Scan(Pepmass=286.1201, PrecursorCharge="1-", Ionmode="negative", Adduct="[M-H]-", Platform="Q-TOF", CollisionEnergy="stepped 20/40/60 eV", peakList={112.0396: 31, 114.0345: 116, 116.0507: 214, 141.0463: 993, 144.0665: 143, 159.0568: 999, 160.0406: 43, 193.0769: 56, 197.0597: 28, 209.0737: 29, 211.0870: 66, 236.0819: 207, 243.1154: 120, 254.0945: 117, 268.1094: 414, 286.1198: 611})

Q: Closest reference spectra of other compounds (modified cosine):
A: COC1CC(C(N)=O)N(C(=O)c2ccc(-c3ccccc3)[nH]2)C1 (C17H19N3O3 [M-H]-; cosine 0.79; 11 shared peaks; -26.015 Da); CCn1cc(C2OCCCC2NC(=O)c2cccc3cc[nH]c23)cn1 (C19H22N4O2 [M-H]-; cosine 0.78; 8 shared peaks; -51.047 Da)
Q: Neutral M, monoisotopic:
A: 287.1270
Q: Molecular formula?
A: C15H17N3O3
Q: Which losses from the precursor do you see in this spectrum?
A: H2O (water) to 268.1094
Q: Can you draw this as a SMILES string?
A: COC1CC(C(N)=O)N(C(=O)c2cccc3cc[nH]c23)C1
